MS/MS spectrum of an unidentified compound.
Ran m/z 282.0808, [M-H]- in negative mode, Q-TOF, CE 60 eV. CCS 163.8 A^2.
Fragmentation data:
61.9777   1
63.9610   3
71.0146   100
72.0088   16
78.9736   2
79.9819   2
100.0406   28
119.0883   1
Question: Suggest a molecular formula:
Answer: C13H17NO4S
Question: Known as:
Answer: 1-[(2,6-dimethylphenyl)methanesulfonyl]azetidine-2-carboxylic acid
Question: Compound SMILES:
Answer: Cc1cccc(C)c1CS(=O)(=O)N1CCC1C(=O)O
